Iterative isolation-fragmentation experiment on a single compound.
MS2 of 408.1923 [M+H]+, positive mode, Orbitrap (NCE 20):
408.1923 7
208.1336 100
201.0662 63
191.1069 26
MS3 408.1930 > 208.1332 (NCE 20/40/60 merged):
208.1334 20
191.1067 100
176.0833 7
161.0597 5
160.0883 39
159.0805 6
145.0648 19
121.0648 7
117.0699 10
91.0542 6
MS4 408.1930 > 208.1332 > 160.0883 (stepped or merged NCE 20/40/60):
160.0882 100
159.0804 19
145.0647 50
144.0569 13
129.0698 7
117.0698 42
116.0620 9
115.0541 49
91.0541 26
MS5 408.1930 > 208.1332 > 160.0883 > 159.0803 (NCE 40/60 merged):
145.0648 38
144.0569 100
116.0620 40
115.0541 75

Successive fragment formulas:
C23H26N3O4+ -(C11H8N2O2)-> C12H18NO2+ -(CH6NO)-> C11H12O+ -(H)-> C11H11O+
Empirical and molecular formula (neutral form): C23H25N3O4. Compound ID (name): 2-{3-[2-(3,4-dimethoxyphenyl)pyrrolidin-1-yl]-3-oxopropyl}-3,4-dihydroquinazolin-4-one. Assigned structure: c12ccccc1c(=O)nc(CCC(=O)N1CCCC1c1ccc(OC)c(OC)c1)[nH]2.
